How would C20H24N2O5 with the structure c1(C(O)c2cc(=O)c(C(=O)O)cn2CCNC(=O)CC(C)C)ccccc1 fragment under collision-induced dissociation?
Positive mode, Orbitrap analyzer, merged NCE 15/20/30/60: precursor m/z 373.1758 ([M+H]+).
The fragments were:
> 45.034  2 [C2H5O+]
> 57.070  4 [C4H9+]
> 142.065  18
> 154.065  8 [C11H8N+]
> 182.060  7 [C12H8NO+]
> 200.071  11 [C12H10NO2+]
> 210.055  37 [C13H8NO2+]
> 272.093  10 [C15H14NO4+]
> 289.119  100 [C15H17N2O4+]
> 290.103  57
> 373.176  14 [C20H25N2O5+]
